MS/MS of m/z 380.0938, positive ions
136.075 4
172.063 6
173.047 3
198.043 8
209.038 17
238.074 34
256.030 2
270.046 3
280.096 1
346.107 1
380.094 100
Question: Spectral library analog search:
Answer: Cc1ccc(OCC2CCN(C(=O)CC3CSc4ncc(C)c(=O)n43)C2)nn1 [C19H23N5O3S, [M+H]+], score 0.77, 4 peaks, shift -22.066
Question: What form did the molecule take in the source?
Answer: [M+H]+
Question: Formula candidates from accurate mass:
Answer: C16H18ClN5O2S (-1.2 ppm), C9H21Cl2FN7O2P (+2.6 ppm), C12H24F2NO4PS2 (+3.4 ppm), C17H13N7O2S (+3.6 ppm); 69 CHNOPSFCl formulas within 5 ppm
Question: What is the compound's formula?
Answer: C16H18ClN5O2S
Question: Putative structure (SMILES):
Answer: Cc1cnc2n(c1=O)C(CC(=O)N1CC(Cn3cc(Cl)cn3)C1)CS2
Question: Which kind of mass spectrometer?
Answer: Orbitrap ID-X
Question: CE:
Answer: NCE 20%
